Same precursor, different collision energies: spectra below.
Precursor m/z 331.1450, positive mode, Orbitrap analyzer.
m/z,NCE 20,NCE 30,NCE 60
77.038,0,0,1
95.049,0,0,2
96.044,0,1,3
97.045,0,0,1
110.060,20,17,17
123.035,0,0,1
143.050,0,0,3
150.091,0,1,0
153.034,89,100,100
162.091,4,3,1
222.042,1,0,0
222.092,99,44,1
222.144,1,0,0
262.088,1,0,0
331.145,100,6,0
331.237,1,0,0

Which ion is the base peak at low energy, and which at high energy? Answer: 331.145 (C18H20FN2O3+) and 153.034 (C8H6FO2+), respectively.
What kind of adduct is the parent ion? [M+H]+
Annotate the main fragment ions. 222.092 C12H13FNO2+; 153.034 C8H6FO2+; 110.060 C6H8NO+
Predicted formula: C18H19FN2O3
Report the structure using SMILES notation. COc1ccc(C(=O)N2CCC(Oc3ccc(C)cn3)C2)cc1F
